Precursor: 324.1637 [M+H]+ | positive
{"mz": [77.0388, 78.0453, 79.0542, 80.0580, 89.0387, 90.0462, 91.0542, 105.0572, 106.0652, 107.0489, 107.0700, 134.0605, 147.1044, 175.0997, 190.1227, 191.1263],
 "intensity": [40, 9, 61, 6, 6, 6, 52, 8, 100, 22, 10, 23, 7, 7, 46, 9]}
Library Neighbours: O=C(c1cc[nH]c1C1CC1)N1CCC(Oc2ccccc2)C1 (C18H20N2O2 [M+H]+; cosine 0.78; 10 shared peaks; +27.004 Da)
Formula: C17H25NO3S
Smiles: CC(C)(C)C(=O)Nc1cccc(CS(=O)C2CCOCC2)c1
Instrument: Bruker timsTOF Pro 2
Collision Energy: 60 eV
Ccs: 177.5
